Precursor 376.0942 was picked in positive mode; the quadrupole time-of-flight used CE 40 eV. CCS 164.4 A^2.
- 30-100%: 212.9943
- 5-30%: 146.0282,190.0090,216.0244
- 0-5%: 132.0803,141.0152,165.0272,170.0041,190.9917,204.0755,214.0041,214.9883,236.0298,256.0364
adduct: [M+H]+
neutral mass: 375.0864
precursor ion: C15H17F3N3O3S+
fragments: 212.9943 C5H4F3N2O2S+
formula: C15H16F3N3O3S
rdbe: 8
groups: sulfonamide; benzene ring; morpholine; pyrazole; trifluoromethyl
smiles: Cn1cc(S(=O)(=O)N2CCOCC2c2ccccc2)c(C(F)(F)F)n1
